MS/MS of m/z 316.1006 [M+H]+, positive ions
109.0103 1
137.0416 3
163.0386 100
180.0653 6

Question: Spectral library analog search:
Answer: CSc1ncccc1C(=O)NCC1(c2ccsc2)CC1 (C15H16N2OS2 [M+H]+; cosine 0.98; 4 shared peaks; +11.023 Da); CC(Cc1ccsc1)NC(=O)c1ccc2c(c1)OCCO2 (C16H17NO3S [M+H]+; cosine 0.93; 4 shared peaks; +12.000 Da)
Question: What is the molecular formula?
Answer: C17H17NO3S
Question: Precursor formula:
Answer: C17H18NO3S+
Question: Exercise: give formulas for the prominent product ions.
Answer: 180.0653 C9H10NO3+; 163.0386 C9H7O3+; 137.0416 C8H9S+
Question: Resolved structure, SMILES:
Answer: O=C(NCC1(c2ccsc2)CC1)c1cccc2c1OCCO2
Question: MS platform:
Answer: Orbitrap ID-X
Question: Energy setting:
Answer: NCE 30%
